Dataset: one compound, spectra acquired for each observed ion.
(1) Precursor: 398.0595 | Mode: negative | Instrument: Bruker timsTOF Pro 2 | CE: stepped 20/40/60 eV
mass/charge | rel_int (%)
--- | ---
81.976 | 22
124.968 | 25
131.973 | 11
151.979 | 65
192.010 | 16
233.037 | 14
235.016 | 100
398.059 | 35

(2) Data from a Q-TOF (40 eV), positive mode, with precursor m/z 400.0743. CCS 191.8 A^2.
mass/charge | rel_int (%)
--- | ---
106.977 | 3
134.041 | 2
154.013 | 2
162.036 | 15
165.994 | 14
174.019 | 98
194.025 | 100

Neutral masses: 399.0668 from 398.0595 as [M-H]-; 399.0670 from 400.0743 as [M+H]+.
- what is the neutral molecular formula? C17H13F4N3O2S
- Product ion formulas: from the [M+H]+ precursor, 165.994 C5H3F3NS+
- Structure, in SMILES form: CCC(NC(=O)c1cc(-c2cccc(F)c2)no1)c1nc(C(F)(F)F)cs1
